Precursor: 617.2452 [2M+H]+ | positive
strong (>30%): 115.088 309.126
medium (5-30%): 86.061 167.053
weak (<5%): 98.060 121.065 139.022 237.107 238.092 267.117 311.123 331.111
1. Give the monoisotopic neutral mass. 308.1195
2. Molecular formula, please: C15H20N2O3S
3. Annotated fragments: 309.126 C15H21N2O3S+; 167.053 C9H11OS+; 115.088 C5H11N2O+; 86.061 C4H8NO+
4. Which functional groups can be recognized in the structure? amide; lactam; methoxy; thioether; benzene ring
5. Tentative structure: COc1ccc(SC(C)C(=O)N2CCNC(=O)CC2)cc1
6. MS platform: Bruker timsTOF Pro 2
7. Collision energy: 20/40/60 eV combined
8. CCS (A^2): 239.5
